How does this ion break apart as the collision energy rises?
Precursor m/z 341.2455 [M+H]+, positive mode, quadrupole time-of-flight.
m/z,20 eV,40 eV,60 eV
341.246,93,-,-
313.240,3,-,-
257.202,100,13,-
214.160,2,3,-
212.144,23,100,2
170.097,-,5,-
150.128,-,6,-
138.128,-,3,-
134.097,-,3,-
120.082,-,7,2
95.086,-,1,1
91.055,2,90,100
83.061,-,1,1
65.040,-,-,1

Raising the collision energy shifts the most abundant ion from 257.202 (C17H25N2+) to 91.055 (C7H7+).
Formula	C19H28N6
Smiles	CC(NC1CCCC2CN(Cc3ccccc3)CC21)c1nnnn1C
Name	2-benzyl-N-[1-(1-methyl-1H-1,2,3,4-tetrazol-5-yl)ethyl]-octahydro-1H-isoindol-4-amine
